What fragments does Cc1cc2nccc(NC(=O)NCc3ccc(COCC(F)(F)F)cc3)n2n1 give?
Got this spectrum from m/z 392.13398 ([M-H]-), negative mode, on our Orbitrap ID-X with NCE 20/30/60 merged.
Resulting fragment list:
	50.00337 <72>
	96.05671 <65>
	106.04113 <22>
	147.06718 <1000> <C7H7N4->
	392.13401 <54> <C18H17F3N5O2->
